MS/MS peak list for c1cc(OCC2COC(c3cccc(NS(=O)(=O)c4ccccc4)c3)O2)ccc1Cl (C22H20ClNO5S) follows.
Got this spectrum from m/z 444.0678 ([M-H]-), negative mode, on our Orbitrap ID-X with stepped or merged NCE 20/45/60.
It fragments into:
30-100%: 126.9946,141.0005 [C6H5O2S-],260.0367,444.0658 [C22H19ClNO5S-]
5-30%: 93.0337 [C6H5O-],119.0367 [C7H5NO-],120.0445 [C7H6NO-],122.0238,133.0522 [C8H7NO-],134.0601 [C8H8NO-],182.0960,194.0597,196.0753,231.0343,263.0239,274.0525,286.0525,316.0628
0-5%: 245.0499,258.0577
